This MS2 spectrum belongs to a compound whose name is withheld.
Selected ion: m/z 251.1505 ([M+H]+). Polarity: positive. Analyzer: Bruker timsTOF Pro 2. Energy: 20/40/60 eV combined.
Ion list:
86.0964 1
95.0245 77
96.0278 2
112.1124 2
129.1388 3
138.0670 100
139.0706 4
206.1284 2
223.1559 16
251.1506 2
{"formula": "C12H18N4O2", "smiles": "CC(C)CC1C(=O)NCCN1C(=O)c1cn[nH]c1"}
